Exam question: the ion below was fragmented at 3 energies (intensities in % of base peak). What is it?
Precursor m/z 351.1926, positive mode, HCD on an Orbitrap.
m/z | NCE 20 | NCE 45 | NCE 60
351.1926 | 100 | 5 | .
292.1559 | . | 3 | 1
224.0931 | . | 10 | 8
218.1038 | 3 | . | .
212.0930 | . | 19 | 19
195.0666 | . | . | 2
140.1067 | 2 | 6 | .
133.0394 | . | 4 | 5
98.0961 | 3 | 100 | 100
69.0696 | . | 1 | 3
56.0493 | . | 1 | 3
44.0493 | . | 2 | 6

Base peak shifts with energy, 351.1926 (C19H23N6O+) first, then 98.0961 (C6H12N+) at the top of the ramp.
Adduct	[M+H]+
Fragments	212.0930 C11H10N5+, 98.0961 C6H12N+
Formula	C19H22N6O
Smiles	c1(NCC2CCN(C(C)=O)CC2)ncnc2c1ncn2-c1ccccc1
